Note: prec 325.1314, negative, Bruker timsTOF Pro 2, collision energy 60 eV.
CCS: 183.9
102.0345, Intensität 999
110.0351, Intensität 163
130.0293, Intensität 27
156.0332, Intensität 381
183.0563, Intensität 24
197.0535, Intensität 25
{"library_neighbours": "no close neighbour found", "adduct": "[M-H]-", "neutral_mass": "326.1379", "formula": "C17H18N4O3", "fragments": "156.0332 C9H4N2O-, 110.0351 C4H4N3O-, 102.0345 C7H4N-", "smiles": "Cc1noc(C(NC(=O)c2cccc(C#N)c2)C2CCOCC2)n1"}
